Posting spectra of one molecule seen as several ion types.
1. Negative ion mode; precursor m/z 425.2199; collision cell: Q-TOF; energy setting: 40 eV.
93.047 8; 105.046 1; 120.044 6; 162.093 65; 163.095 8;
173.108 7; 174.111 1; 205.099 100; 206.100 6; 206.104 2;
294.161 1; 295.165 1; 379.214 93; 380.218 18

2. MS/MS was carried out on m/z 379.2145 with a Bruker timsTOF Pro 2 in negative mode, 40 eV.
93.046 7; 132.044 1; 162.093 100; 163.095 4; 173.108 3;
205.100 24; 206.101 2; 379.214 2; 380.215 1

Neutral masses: 380.2217 from 425.2199 as [M+HCOO]-; 380.2218 from 379.2145 as [M-H]-.
FORMULA: C22H28N4O2
FRAGMENTS: from the [M+HCOO]- precursor, 379.214 C22H27N4O2-; 205.099 C11H13N2O2-; 173.108 C11H13N2-; 162.093 C10H12NO-; 93.047 C5H5N2-
SMILES: CC(C)NC(=O)c1ccc(C(=O)NCC2CCN(c3ccncc3)CC2)cc1
